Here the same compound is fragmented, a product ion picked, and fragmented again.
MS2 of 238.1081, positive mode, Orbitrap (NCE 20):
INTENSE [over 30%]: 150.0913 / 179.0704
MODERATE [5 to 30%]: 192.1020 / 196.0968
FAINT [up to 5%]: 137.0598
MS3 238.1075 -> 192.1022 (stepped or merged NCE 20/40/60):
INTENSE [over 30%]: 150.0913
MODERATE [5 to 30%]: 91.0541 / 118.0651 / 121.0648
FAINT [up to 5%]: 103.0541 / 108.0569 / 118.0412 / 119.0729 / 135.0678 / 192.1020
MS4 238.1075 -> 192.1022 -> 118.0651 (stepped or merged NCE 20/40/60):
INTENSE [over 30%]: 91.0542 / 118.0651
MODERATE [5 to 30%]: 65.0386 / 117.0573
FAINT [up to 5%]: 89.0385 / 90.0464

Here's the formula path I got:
C12H16NO4+ -(CH2O2)-> C11H14NO2+ -(C3H6O2)-> C8H8N+
Note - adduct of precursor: [M+H]+. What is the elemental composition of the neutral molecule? C12H15NO4. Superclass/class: Organic acids and derivatives > Carboxylic acids and derivatives > Amino acids, peptides, and analogues. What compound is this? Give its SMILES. COc1ccc(CC(NC(C)=O)C(=O)O)cc1. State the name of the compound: 2-acetamido-3-(4-methoxyphenyl)propanoic Acid.
